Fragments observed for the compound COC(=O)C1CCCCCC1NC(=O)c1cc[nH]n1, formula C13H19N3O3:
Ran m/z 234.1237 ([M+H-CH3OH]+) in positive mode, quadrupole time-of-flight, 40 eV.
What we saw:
[95.0859 [100], 67.0546 [40], 123.0807 [21], 95.0245 [19], 93.0704 [18], 91.0546 [5], 77.0388 [5], 65.0392 [4]]
CCS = 149.5
